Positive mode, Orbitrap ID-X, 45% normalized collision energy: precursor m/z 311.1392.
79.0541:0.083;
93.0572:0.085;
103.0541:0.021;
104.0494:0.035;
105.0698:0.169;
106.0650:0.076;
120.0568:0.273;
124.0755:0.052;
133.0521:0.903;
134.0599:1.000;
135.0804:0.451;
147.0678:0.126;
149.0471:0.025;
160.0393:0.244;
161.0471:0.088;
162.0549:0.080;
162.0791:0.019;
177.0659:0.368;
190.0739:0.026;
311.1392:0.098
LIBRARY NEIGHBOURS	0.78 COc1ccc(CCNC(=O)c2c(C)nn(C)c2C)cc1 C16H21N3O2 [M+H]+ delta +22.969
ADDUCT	[M+H]+
NEUTRAL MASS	310.1317
CANDIDATE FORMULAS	C9H20FN6O3P (+0.2 ppm), C18H18N2O3 (+0.6 ppm), C16H20F2N2S (+1.3 ppm), C14H22F3O2P (+3.1 ppm); 21 CHNOPSFCl formulas within 5 ppm
FORMULA	C18H18N2O3
GROUPS	amide, methoxy, benzene ring, pyridine, furan
SMILES	COc1ccc(CCNC(=O)c2cc3nc(C)ccc3o2)cc1
